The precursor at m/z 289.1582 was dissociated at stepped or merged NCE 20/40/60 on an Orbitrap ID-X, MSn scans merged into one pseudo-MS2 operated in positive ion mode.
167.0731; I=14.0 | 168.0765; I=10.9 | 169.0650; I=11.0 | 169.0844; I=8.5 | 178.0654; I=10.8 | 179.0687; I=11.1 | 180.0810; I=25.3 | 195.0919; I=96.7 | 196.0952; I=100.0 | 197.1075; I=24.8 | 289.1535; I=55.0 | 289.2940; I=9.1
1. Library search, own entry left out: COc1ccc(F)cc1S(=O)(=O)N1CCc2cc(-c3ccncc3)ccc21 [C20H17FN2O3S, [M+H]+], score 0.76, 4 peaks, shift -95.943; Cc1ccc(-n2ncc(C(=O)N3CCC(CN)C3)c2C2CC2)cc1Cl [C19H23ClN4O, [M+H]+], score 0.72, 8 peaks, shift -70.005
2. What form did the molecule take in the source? [M]+
3. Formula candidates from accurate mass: C16H20FN3O (-1.0 ppm), C19H19N3 (+2.9 ppm), C18H24ClN (-3.4 ppm), C9H17F2N9 (+4.3 ppm); 7 CHNOPSFCl formulas within 5 ppm
4. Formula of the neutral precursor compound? C19H19N3
5. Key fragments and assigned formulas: 197.1075 C13H13N2+, 195.0919 C13H11N2+, 180.0810 C13H10N+
6. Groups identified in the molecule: aniline nitrogen; benzene ring
7. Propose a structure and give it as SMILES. Nc1ccc(C(c2ccc(N)cc2)c2ccc(N)cc2)cc1
